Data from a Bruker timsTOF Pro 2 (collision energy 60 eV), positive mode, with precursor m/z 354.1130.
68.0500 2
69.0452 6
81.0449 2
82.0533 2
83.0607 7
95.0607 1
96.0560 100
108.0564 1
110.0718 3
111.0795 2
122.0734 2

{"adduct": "[M+H]+", "formula": "C15H19N3O5S", "smiles": "COc1cc(C)c(S(=O)(=O)NC(C(=O)O)c2ccnn2C)cc1C"}
